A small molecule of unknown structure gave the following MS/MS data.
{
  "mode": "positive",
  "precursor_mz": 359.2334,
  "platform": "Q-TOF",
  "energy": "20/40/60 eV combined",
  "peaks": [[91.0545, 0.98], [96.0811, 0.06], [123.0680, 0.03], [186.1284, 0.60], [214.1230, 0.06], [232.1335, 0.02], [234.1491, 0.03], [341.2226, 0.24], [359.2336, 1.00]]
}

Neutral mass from [M+H]+: 359.2334 - 1.0073 = 358.2261 Da.
Filtering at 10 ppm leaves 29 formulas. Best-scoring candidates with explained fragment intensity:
C21H30N2O3 +1.3 ppm, 100%
C16H31ClN6O +3.7 ppm, 66%
C15H31N6O2P +4.2 ppm, 96%
C19H27FN6 -5.6 ppm, 82%
C17H26N8O +8.8 ppm, 86%
C21H30N2O3 (+1.3 ppm, RDBE 8) gives the best fit to the product ions.
So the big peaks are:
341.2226 C21H29N2O2+, loss of water (H2O)
214.1230 C14H16NO+, loss of C7H15NO2
186.1284 C13H16N+, loss of C8H15NO3
96.0811 C6H10N+, loss of C15H21NO3
91.0545 C7H7+, loss of C14H24N2O3; benzyl/tropylium
Matched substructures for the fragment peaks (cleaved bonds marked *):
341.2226 *C1(CC(=O)N2CCOC3(CCC3)C2)CCCN(Cc2ccccc2)C1
214.1230 *C(=O)CC1(*)CCCN(Cc2ccccc2)C1
186.1284 *CC1(*)CCCN(Cc2ccccc2)C1
91.0545 *Cc1ccccc1
The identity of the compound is O=C(CC1(O)CCCN(Cc2ccccc2)C1)N1CCOC2(CCC2)C1, formula C21H30N2O3.
